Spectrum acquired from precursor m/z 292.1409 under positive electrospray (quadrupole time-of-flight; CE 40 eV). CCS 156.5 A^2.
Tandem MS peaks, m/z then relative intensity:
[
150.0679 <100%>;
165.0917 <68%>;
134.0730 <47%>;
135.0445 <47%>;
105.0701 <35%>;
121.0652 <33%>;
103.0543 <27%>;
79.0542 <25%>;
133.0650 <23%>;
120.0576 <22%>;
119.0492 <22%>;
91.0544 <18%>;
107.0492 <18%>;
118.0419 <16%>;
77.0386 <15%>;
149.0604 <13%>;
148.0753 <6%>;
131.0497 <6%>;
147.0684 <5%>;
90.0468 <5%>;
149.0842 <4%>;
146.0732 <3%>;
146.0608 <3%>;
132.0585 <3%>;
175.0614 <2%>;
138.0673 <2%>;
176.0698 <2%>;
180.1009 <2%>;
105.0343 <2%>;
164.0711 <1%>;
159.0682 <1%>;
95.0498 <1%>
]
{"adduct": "[M+H]+", "formula": "C13H17N5O3", "smiles": "COc1ccc(CCNC(=O)Cn2cnnn2)cc1OC"}
